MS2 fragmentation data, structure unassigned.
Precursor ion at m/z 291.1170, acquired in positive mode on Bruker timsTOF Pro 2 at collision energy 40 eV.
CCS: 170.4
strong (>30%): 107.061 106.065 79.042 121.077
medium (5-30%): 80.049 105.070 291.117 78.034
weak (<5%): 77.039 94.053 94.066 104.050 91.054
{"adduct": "[M+H]+", "formula": "C15H18N2O2S", "smiles": "c1cc(C)c(S(=O)(=O)NC(C)c2cccnc2)cc1C"}
